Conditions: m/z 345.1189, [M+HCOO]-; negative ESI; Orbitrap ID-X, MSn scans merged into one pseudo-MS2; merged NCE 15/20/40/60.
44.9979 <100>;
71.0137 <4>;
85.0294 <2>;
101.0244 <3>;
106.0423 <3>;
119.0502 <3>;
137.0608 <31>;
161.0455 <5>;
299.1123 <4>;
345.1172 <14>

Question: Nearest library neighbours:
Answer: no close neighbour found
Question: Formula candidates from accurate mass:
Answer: C14H20O7 (-0.7 ppm), C9H21ClN4O5 (+2.2 ppm), C10H17ClN8O (-2.3 ppm); 20 CHNOPSFCl formulas within 5 ppm
Question: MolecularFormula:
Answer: C14H20O7
Question: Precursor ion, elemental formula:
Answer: C15H21O9-
Question: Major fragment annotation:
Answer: 299.1123 C14H19O7-, 161.0455 C6H9O5-, 137.0608 C8H9O2-, 71.0137 C3H3O2-, 44.9979 CHO2-
Question: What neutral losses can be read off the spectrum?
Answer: CH2O2 (formic acid from the adduct) to 299.1123
Question: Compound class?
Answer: Carbohydrates and carbohydrate conjugates
Question: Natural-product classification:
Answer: Shikimates and Phenylpropanoids / Phenylethanoids (C6-C2) / Phenylethanoids
Question: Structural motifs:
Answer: alcohol; glycoside; benzene ring
Question: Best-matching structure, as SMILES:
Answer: OCCc1ccc(OC2OC(CO)C(O)C(O)C2O)cc1
Question: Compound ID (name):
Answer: Icariside D2
